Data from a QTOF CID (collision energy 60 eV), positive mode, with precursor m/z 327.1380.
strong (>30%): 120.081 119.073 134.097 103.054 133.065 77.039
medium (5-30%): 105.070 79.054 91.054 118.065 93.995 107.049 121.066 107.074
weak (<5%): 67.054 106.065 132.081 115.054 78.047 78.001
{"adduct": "[M+H]+", "neutral_mass": "326.1300", "precursor_ion": "C15H23N2O4S+", "fragments": "134.097 C9H12N+; 133.065 C9H9O+; 120.081 C8H10N+; 119.073 C8H9N+; 103.054 C8H7+", "diagnostic_ions": "91.054 = benzyl/tropylium; 77.039 = phenyl", "formula": "C15H22N2O4S", "rdbe": "6", "groups": "amide; sulfonamide; benzene ring", "smiles": "CNS(=O)(=O)c1ccc(CCC(=O)NCC2CCOC2)cc1", "name": "3-[4-(methylsulfamoyl)phenyl]-N-[(oxolan-3-yl)methyl]propanamide"}
